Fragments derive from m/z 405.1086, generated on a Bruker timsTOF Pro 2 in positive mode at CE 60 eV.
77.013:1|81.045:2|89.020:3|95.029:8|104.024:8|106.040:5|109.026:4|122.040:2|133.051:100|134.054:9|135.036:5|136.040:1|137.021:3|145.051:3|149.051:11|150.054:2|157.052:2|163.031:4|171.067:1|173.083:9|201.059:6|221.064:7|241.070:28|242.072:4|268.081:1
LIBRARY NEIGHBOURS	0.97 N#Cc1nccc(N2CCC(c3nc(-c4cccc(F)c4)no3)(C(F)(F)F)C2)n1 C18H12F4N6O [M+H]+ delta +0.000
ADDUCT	[M+H]+
CANDIDATE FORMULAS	C18H12F4N6O (+1.1 ppm), C13H25ClN2O8S (-1.7 ppm), C15H13FN8O5 (+5.0 ppm); 206 CHNOPSFCl formulas within 10 ppm
FORMULA	C18H12F4N6O
FRAGMENTS	221.064 C10H7F2N4+, 149.051 C8H6FN2+, 133.051 C6H5N4+, 104.024 C5H2N3+, 95.029 C6H4F+
SMILES	N#Cc1nccc(N2CCC(c3nc(-c4ccc(F)cc4)no3)(C(F)(F)F)C2)n1
